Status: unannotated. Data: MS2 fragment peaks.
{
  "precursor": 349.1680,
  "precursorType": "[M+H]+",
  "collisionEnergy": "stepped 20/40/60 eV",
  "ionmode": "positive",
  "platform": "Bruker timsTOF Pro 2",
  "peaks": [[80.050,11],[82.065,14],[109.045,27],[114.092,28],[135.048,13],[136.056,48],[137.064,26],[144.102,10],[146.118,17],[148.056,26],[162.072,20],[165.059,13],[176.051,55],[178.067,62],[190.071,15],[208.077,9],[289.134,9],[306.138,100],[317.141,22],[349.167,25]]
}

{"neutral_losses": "CH4O (methanol) to 317.141", "diagnostic_ions": "109.045 = fluorobenzyl", "formula": "C17H21FN4O3", "smiles": "COCC1CC(OC)CN1C(=O)c1cn(-c2cc(C)cc(F)c2)nn1"}
